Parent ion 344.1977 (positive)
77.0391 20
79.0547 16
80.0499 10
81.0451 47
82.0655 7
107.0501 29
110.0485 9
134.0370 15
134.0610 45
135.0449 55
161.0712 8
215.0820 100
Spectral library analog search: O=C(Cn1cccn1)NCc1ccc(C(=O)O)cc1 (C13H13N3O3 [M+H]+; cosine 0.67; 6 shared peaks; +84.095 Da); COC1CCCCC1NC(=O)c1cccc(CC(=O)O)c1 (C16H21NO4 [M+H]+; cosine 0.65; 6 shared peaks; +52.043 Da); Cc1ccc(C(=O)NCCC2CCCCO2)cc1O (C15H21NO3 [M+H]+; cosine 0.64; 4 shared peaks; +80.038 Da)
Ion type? [M+H]+
Anyone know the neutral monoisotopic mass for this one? 343.1896
Possible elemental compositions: C17H30NO4P (-2.4 ppm), C19H25N3O3 (+2.4 ppm), C15H29F3NO2P (+4.7 ppm); 39 CHNOPSFCl formulas within 10 ppm
Which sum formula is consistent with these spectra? C19H25N3O3
Report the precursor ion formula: C19H26N3O3+
Candidate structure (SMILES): Cc1ccc(OCc2nnc(C3CCC3)o2)c(C(=O)NCC(C)C)c1
Which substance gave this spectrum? 2-[(5-cyclobutyl-1,3,4-oxadiazol-2-yl)methoxy]-5-methyl-N-(2-methylpropyl)benzamide
Instrument: Bruker timsTOF Pro 2
CE: 60 eV
Collision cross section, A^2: 191.1
